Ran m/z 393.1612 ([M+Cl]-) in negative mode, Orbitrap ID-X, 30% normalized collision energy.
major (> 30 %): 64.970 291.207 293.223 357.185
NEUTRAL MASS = 358.1926
FORMULA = C17H30N2O4S
FRAGMENTS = 357.185 C17H29N2O4S-, 293.223 C17H29N2O2-, 291.207 C17H27N2O2-
GROUPS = amide; sulfone
SMILES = CC(=O)N1CC2(C1)C(C(=O)NC(C)(C)CC(C)(C)C)CCS2(=O)=O
